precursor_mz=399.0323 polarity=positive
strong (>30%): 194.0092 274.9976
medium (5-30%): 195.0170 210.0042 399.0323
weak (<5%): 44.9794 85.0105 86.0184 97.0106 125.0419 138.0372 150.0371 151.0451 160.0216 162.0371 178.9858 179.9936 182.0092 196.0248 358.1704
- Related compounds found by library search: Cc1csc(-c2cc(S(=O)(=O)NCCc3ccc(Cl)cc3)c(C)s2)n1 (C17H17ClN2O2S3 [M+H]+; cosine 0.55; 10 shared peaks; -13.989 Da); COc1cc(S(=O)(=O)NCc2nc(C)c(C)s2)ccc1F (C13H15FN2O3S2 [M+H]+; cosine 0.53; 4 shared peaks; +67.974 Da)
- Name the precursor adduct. [M+H]+
- Neutral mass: 398.0251
- Chemical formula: C16H18N2O2S4
- Identify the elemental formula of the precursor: C16H19N2O2S4+
- Product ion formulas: 274.9976 C9H11N2O2S3+, 196.0248 C9H10NS2+, 195.0170 C9H9NS2+, 194.0092 C9H8NS2+, 97.0106 C5H5S+
- Name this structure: 5-(4-ETHYL-1,3-THIAZOL-2-YL)-N-[1-(THIOPHEN-2-YL)PROPYL]THIOPHENE-2-SULFONAMIDE
- 2D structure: CCc1csc(-c2ccc(S(=O)(=O)NC(CC)c3cccs3)s2)n1
- MS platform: Orbitrap ID-X
- Collision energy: merged NCE 20/30/60
